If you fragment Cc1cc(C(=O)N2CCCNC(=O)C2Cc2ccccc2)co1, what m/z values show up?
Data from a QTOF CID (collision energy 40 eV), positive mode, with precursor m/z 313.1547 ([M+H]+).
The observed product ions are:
105.070 6
109.029 100
138.055 3
160.112 3
166.087 26
Collision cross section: 170.2
